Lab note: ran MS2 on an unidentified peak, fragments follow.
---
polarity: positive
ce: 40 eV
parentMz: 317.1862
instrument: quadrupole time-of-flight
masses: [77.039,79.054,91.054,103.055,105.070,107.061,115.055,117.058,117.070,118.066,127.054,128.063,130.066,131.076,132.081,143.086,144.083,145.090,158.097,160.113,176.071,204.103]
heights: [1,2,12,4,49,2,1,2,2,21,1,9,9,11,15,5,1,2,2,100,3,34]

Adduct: [M+H]+
Formula: C18H24N2O3
Smiles: O=C(NCC1CCC1)C(Cc1ccccc1)N1CCCOC1=O
